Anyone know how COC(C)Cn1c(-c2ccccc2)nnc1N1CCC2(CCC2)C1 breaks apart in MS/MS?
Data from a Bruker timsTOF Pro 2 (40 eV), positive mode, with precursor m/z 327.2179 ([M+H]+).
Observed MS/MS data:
strong (>30%): 73.0648 173.0827 227.1294 255.1608
medium (5-30%): 95.0857 161.0826 187.0982 213.1138 253.1452 267.1604 295.1920 327.2175
weak (<5%): 144.0561 201.1140 225.1131 241.1454 245.1402 254.1509 269.1756 299.1860
CCS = 178.6
